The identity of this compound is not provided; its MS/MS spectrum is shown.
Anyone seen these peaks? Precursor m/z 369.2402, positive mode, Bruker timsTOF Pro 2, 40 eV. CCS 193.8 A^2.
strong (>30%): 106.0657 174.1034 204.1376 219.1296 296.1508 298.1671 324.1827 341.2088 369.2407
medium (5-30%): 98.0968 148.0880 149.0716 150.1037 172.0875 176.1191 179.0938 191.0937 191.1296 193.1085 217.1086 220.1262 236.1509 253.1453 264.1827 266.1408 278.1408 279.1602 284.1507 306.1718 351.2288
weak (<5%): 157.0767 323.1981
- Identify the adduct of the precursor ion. [M+H]+
- Best-fit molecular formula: C20H28N6O
- Structure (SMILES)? c1(C)nc(C(=O)NCc2cnccc2C)nc(N2CCC(N(C)C)C2)c1C
